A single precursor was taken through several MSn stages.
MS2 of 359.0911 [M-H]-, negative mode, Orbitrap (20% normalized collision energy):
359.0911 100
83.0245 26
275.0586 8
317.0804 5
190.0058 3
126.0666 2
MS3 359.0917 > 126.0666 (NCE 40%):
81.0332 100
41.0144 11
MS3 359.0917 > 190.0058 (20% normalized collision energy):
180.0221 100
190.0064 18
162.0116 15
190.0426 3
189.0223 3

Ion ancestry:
C17H16ClN4O3- -(C12H8ClNO2)-> C5H8N3O-
C17H16ClN4O3- -(C7H11N3O2)-> C10H5ClNO-
FORMULA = C17H17ClN4O3
SMILES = Cc1nc(C2CN(C(=O)Cc3c[nH]c4ccc(Cl)cc34)CCO2)no1
